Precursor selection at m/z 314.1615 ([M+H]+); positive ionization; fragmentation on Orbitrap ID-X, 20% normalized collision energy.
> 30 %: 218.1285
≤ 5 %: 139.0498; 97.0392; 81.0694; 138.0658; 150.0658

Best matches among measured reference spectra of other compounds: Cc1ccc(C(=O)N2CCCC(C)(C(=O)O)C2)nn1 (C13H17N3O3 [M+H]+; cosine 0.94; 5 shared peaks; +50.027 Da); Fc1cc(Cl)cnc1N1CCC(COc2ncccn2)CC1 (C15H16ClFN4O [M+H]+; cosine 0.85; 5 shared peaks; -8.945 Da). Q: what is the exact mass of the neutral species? 313.1539. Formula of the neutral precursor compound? C16H19N5O2. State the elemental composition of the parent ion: C16H20N5O2+. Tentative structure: c1ccnc(OCC2CCN(C(=O)c3cnc(C)cn3)CC2)n1.
